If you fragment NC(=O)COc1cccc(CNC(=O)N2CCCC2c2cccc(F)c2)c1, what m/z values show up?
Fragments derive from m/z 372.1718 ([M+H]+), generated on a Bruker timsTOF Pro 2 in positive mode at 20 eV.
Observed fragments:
372.173;679,
355.146;32,
192.083;389,
181.098;264,
166.103;1000,
164.071;444,
149.077;373
